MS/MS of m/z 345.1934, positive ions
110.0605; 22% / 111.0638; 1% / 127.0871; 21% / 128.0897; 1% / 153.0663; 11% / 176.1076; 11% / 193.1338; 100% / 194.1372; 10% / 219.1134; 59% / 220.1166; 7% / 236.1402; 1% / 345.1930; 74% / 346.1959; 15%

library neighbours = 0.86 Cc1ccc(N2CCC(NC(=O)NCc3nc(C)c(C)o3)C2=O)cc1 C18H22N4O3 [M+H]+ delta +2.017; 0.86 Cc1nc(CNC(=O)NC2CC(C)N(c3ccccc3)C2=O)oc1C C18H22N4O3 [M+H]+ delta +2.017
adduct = [M+H]+
neutral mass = 344.1848
candidate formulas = C16H29N2O4P (-1.1 ppm), C18H24N4O3 (+3.7 ppm), C13H30FN2O5P (-4.4 ppm), C14H28F3N2O2P (+6.0 ppm); 41 CHNOPSFCl formulas within 10 ppm
formula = C18H24N4O3
fragments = 219.1134 C12H15N2O2+; 193.1338 C11H17N2O+; 176.1076 C11H14NO+; 153.0663 C7H9N2O2+; 127.0871 C6H11N2O+; 110.0605 C6H8NO+
groups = methoxy; aniline nitrogen; urea; benzene ring; pyrrolidine
smiles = COc1ccccc1N1CCC(NC(=O)NCc2nc(C)c(C)o2)C1
instrument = Bruker timsTOF Pro 2
collision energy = 20 eV
ccs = 185.8
